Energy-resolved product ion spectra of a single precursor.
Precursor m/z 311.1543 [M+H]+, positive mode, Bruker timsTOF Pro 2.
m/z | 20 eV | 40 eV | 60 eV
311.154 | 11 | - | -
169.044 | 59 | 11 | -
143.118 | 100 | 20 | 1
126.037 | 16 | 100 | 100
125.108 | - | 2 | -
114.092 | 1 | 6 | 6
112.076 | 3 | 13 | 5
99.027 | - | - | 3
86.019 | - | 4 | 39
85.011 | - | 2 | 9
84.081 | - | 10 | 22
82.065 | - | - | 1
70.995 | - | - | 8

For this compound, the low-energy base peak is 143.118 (C7H15N2O+) and the high-energy base peak is 126.037 (C6H8NS+).
Q: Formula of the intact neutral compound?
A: C14H22N4O2S
Q: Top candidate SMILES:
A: CNC(=O)C1CCCN(C(=O)NCc2nc(C)c(C)s2)C1
